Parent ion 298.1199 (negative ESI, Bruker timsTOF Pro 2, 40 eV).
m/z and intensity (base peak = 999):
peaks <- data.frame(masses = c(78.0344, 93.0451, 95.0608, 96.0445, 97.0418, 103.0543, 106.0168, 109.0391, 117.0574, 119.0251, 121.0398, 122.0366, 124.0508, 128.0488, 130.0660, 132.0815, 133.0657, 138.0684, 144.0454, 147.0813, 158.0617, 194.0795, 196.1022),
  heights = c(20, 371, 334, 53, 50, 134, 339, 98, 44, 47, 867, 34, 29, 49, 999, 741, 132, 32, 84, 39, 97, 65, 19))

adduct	[M-H]-
formula	C16H17N3O3
smiles	Cn1cc(CC(=O)N2CCc3c(cccc3C(=O)O)C2)cn1
